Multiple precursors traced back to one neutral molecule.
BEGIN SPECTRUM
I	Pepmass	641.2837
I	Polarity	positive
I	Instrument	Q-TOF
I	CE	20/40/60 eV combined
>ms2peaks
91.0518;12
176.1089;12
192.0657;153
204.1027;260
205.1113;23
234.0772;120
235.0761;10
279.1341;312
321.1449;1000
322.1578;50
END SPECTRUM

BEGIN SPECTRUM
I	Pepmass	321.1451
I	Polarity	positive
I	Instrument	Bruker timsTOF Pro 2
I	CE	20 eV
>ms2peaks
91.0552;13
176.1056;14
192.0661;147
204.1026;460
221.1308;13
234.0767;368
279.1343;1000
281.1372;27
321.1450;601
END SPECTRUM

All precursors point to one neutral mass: 320.1382 from 641.2837 as [2M+H]+, 320.1378 from 321.1451 as [M+H]+.
1. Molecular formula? C16H20N2O5
2. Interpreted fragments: from the [M+H]+ precursor, 279.1343 C14H19N2O4+, 234.0767 C12H12NO4+, 204.1026 C12H14NO2+, 192.0661 C10H10NO3+
3. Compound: ({[4-(morpholine-4-carbonyl)phenyl]methyl}carbamoyl)methyl acetate
4. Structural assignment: CC(=O)OCC(=O)NCc1ccc(C(=O)N2CCOCC2)cc1
